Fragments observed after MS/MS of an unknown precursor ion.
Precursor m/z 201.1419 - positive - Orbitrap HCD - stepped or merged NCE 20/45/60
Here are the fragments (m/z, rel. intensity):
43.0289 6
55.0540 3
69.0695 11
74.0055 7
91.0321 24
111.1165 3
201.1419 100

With [M+H]+ as the ion type, we get M = 201.1419 - 1.0073 = 200.1346.
The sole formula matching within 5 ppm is C10H20N2S, at -0.5 ppm with RDBE 2.
Main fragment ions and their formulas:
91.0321 C2H7N2S+, loss of C8H14
74.0055 C2H4NS+, loss of C8H17N
69.0695 C5H9+, loss of C5H12N2S
55.0540 C4H7+, loss of C6H14N2S
43.0289 CH3N2+, loss of C9H18S
Fragmentation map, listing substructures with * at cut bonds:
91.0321 *N=C(N*)SC
74.0055 *N=C(*)SC
With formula C10H20N2S, the structure that explains the spectrum is CC1(C)CCC(C)(C)NC(SC)=N1.
